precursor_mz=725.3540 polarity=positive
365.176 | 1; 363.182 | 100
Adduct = [2M+H]+
Formula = C21H22N4O2
Instrument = Bruker timsTOF Pro 2
Collision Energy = 40 eV
Ccs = 265.5
